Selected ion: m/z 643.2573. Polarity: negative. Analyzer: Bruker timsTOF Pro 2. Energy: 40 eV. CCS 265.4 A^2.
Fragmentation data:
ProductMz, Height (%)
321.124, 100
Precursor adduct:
[2M-H]-
What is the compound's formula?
C19H18N2O3
